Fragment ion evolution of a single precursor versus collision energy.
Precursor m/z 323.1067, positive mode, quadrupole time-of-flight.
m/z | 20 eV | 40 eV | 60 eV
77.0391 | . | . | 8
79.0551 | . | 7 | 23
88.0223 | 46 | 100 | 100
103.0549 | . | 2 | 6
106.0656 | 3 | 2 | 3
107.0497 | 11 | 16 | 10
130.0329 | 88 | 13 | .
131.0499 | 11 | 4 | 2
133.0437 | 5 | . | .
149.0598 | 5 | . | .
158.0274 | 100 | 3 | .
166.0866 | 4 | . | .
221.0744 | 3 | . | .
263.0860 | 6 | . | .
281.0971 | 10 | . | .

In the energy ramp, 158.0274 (C6H8NO2S+) starts as the base peak and 88.0223 (C3H6NS+) ends as it.
So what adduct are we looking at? [M+H]+
Annotate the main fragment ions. 158.0274 C6H8NO2S+, 131.0499 C9H7O+, 130.0329 C5H8NOS+, 88.0223 C3H6NS+, 79.0551 C6H7+
Identify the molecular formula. C15H18N2O4S
Suggested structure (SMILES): CC(=O)N1CSCC1C(=O)NC(CC(=O)O)c1ccccc1
